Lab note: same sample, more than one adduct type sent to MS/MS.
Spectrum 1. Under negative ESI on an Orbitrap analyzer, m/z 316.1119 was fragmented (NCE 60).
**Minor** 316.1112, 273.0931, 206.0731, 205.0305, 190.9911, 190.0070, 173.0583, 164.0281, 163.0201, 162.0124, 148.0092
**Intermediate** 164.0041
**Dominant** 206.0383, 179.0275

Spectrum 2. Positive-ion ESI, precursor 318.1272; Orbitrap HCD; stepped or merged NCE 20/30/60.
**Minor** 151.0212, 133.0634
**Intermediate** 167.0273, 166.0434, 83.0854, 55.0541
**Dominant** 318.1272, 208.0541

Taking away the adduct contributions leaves 317.1192 from 316.1119 as [M-H]-, 317.1199 from 318.1272 as [M+H]+.
Molecular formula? C16H19N3O2S
Fragment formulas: from the [M+H]+ precursor, 208.0541 C9H10N3OS+; 166.0434 C7H8N3S+; 83.0854 C6H11+; 55.0541 C4H7+
Report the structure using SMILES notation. CC(=O)Nc1ccc2nc(NC(=O)C3CCCCC3)sc2c1
